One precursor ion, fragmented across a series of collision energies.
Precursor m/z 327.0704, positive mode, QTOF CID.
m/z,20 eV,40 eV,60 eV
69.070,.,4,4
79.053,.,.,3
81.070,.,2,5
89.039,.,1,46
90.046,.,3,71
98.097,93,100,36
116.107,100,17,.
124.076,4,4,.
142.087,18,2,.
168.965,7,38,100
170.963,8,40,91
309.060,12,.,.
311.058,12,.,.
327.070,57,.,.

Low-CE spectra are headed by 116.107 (C6H14NO+); high-CE spectra are headed by 168.965 (C7H6Br+).
{"adduct": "[M+H]+", "fragments": "309.060 C14H18BrN2O+, 168.965 C7H6Br+, 142.087 C7H12NO2+, 116.107 C6H14NO+, 98.097 C6H12N+, 90.046 C7H6+, 89.039 C7H5+", "formula": "C14H19BrN2O2", "smiles": "CC1CCN(C(=O)NCc2ccc(Br)cc2)CC1O"}
